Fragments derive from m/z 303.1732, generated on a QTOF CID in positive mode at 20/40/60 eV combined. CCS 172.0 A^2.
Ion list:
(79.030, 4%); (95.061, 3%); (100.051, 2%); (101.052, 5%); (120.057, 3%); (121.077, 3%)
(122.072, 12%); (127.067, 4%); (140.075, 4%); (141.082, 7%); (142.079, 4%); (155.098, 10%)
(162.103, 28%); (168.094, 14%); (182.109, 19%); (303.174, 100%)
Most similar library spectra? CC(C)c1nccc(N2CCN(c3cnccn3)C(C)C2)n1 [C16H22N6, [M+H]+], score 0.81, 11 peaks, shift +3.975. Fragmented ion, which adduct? [M+H]+. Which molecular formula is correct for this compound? C15H19FN6. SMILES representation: Cc1nc(C)c(F)c(N2CCN(c3cnccn3)C(C)C2)n1.
